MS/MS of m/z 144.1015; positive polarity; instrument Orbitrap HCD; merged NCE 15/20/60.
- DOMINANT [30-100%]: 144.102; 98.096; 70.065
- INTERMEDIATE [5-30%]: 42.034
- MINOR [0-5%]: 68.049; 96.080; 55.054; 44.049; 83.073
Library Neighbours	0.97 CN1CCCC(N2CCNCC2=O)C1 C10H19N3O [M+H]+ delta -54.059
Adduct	[M+H]+
Candidate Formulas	C7H13NO2 (-2.8 ppm)
Formula	C7H13NO2
Rdbe	2
Class	Organic acids and derivatives > Carboxylic acids and derivatives
Np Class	Alkaloids / Ornithine alkaloids
Groups	carboxylic acid, tertiary amine, piperidine
Smiles	CN1CCCCC1C(=O)O
Name	1-Methylpiperidine-2-carboxylic acid
